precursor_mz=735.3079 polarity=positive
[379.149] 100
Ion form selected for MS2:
[2M+Na]+
Formula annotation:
C17H20N6O3
State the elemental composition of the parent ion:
C34H40N12NaO6+
Top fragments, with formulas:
379.149 C17H20N6NaO3+
Rings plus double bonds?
11
Instrument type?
Bruker timsTOF Pro 2
CE:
20 eV
Collision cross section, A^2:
272.0
